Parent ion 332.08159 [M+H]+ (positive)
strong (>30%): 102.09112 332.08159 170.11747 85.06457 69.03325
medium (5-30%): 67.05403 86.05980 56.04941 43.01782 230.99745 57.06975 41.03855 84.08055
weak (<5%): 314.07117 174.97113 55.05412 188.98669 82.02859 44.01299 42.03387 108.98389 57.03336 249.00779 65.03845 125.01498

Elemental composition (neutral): C15H19Cl2NO3. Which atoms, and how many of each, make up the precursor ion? C15H20Cl2NO3+. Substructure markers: 57.06975 = butyl cation. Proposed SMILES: O=C(CCCOc1ccc(Cl)cc1Cl)NCC1CCCO1. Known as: 4-(2,4-dichlorophenoxy)-N-(oxolan-2-ylmethyl)butanamide. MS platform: Orbitrap ID-X, MSn scans merged into one pseudo-MS2. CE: NCE 20/30/40/60 merged.
